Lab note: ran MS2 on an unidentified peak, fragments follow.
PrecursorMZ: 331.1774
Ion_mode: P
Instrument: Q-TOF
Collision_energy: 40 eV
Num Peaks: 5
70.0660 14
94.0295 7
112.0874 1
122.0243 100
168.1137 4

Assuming [M+H]+, what neutral mass results? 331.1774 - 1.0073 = 330.1701 Da.
Accurate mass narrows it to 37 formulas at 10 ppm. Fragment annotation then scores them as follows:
C14H23FN4O4 -0.6 ppm, 100%
C10H22N10OS +0.7 ppm, 100%
C15H27N2O4P -2.2 ppm, 100%
C17H22N4O3 +2.8 ppm, 100%
C12H23ClN8O +5.4 ppm, 100%
Result: C17H22N4O3 (+2.8 ppm, RDBE 9). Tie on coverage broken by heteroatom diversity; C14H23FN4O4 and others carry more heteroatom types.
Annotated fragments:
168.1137 C8H14N3O+, loss of C9H9NO2
122.0243 C6H4NO2+, loss of C11H19N3O
94.0295 C5H4NO+, loss of C12H19N3O2
70.0660 C4H8N+, loss of C13H15N3O3; pyrrolinium (proline/pyrrolidine immonium)
For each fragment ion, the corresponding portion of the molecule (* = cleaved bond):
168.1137 *N1CCCC1c1noc(CC)n1
122.0243 *Oc1ccc(C(*)=O)cn1
94.0295 *Oc1ccc(*)cn1
70.0660 *C1CCCN1*
These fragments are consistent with 5-[2-(5-ethyl-1,2,4-oxadiazol-3-yl)pyrrolidine-1-carbonyl]-2-(propan-2-yloxy)pyridine, C17H22N4O3 (CCc1nc(C2CCCN2C(=O)c2ccc(OC(C)C)nc2)no1).
Configuration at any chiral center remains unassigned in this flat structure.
